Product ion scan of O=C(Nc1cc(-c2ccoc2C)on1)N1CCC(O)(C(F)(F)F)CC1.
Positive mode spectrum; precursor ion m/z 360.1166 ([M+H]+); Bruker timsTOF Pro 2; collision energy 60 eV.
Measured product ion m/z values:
abundant (over 30%) at m/z 109.028 [C6H5O2+], 115.035 [C6H5F2+], 132.062 [C6H8F2N+], 77.020 [C3H3F2+], 152.068 [C6H9F3N+], 120.045 [C7H6NO+], 170.078 [C6H11F3NO+], 103.036 [C5H5F2+], 92.049 [C6H6N+].
less abundant (5 to 30%) at m/z 135.042 [C6H6F3+], 125.020, 95.030 [C3H5F2O+], 135.053, 115.038, 150.053 [C6H7F3N+], 110.041, 83.049 [C5H7O+], 135.058, 132.056, 136.039 [C7H6NO2+].
